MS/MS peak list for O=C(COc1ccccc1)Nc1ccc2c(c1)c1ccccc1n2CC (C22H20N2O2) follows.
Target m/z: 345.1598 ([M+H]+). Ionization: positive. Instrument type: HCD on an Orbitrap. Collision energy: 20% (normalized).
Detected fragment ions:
107.049: 3 C7H7O+
119.049: 5 C8H7O+
210.115: 29 C14H14N2+
211.123: 7 C14H15N2+
222.079: 21 C14H10N2O+
223.123: 72 C15H15N2+
251.118: 48 C16H15N2O+
252.126: 38 C16H16N2O+
345.159: 100 C22H21N2O2+
